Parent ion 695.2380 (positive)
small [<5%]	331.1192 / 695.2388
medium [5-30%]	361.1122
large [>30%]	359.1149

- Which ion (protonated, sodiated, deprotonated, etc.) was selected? [2M+Na]+
- Which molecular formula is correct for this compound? C17H21ClN2O3
- Precursor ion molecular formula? C34H42Cl2N4NaO6+
- Instrument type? Bruker timsTOF Pro 2
- CE: 20/40/60 eV combined
- CCS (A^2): 248.1
